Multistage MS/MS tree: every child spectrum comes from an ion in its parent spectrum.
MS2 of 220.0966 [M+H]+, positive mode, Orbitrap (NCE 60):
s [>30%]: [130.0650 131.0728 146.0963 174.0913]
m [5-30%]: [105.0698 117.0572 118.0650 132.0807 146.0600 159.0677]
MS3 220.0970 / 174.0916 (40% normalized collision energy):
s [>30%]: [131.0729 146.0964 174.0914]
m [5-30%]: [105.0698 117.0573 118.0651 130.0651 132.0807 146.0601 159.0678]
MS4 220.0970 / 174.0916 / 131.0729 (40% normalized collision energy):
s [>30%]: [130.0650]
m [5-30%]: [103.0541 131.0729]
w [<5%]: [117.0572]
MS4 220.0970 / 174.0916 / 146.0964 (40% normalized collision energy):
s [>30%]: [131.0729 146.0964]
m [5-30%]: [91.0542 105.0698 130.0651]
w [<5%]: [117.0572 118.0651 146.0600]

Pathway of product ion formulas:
C12H14NO3+, minus CH2O2 gives C11H12NO+, minus C2H3O gives C9H9N+
C12H14NO3+, minus CH2O2 gives C11H12NO+, minus CO gives C10H12N+
{"formula": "C12H13NO3", "smiles": "CN1C(=O)CC(C)(C(=O)O)c2ccccc21"}
